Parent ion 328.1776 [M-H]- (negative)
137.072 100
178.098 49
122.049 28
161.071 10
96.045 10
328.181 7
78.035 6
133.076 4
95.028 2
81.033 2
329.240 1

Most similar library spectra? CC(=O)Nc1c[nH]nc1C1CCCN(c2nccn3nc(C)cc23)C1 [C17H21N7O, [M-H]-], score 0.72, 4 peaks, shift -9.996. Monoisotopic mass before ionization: 329.1852. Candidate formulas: C17H23N5O2 (-0.9 ppm), C12H26F3N5S (-3.7 ppm), C14H29F2NO3S (+3.8 ppm), C15H28N3O3P (-5.9 ppm), C9H24FN7O5 (+7.8 ppm); 26 CHNOPSFCl formulas within 10 ppm. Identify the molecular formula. C17H23N5O2. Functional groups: urea, pyridine, piperidine. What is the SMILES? O=C(NC(CC)c1ccncc1)N1CCCC(c2nc(C)no2)C1. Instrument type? Bruker timsTOF Pro 2. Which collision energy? stepped 20/40/60 eV. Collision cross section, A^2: 185.1.
